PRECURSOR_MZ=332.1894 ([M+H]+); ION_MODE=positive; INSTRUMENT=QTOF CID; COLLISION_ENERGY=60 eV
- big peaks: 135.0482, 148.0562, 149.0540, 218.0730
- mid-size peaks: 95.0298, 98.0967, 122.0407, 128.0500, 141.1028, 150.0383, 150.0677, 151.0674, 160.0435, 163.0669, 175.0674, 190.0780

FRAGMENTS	218.0730 C11H9FN3O+, 175.0674 C10H8FN2+, 150.0677 C7H8N3O+, 141.1028 C7H13N2O+, 98.0967 C6H12N+
FORMULA	C17H22FN5O
RDBE	9
SMILES	Cc1cc(NC(=O)NC2CCN(C)CC2)nn1-c1cccc(F)c1
